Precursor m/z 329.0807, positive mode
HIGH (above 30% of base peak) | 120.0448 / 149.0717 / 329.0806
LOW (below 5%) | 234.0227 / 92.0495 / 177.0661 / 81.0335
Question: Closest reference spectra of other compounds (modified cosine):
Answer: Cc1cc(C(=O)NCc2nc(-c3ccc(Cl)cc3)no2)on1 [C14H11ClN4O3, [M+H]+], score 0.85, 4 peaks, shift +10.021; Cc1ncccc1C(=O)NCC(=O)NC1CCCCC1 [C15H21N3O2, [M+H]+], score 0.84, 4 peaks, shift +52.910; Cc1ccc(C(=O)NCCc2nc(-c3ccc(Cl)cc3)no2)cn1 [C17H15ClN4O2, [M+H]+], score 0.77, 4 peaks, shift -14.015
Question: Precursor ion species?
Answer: [M+H]+
Question: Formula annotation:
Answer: C16H13ClN4O2
Question: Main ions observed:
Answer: 149.0717 C8H9N2O+, 120.0448 C7H6NO+, 92.0495 C6H6N+
Question: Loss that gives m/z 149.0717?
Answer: C8H5ClN2O
Question: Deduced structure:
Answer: Cc1ccc(C(=O)NCc2nc(-c3cccc(Cl)c3)no2)cn1
Question: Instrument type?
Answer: Bruker timsTOF Pro 2
Question: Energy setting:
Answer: 20 eV
Question: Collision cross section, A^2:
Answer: 185.9
